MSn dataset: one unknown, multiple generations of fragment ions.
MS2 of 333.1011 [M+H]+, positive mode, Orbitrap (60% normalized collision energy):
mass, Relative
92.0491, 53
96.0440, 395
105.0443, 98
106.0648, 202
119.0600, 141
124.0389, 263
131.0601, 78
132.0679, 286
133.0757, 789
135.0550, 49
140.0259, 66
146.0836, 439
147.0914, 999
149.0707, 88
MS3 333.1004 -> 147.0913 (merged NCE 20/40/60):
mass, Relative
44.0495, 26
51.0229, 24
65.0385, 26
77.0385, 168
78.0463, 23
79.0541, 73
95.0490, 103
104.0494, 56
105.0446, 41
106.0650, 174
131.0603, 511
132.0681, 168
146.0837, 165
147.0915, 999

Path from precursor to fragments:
C15H17N4O3S+ -(C6H6N2O3S)-> C9H11N2+
FORMULA	C15H16N4O3S
SMILES	CN1c2ccccc2N(CCNC(=O)c2ccccn2)S1(=O)=O
